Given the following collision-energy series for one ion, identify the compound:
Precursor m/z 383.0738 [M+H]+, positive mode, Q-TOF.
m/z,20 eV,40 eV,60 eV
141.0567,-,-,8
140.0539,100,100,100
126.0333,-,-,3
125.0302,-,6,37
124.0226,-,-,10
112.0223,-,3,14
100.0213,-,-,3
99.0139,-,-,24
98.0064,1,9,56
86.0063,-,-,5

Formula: C16H18N2O5S2
Smiles: CCC(C)(NS(=O)(=O)c1ccc2c(c1)CC(C(=O)O)O2)c1nccs1
